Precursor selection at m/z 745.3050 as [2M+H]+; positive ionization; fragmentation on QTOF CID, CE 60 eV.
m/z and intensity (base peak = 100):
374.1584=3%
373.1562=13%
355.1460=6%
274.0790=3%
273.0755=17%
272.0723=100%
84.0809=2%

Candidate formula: C20H21FN2O4. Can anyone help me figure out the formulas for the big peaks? 373.1562 C20H22FN2O4+; 272.0723 C15H11FNO3+. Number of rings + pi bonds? 11. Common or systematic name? 2-(2-fluorophenoxy)-N-[3-(4-hydroxypiperidine-1-carbonyl)phenyl]acetamide. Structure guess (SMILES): O=C(COc1ccccc1F)Nc1cccc(C(=O)N2CCC(O)CC2)c1.
